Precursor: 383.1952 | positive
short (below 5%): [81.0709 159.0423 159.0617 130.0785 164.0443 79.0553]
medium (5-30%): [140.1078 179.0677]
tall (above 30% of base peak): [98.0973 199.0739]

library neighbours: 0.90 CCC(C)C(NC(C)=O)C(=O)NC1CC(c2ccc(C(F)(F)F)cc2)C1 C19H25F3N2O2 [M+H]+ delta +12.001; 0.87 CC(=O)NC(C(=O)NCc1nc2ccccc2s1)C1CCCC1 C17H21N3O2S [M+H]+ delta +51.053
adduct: [M+H]+
formula: C20H25F3N2O2
groups: amide; benzene ring; trifluoromethyl
smiles: CC(=O)NC(CC1CCC1)C(=O)NC1CC(c2ccc(C(F)(F)F)cc2)C1
instrument: Bruker timsTOF Pro 2
collision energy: 40 eV
ccs: 202.3
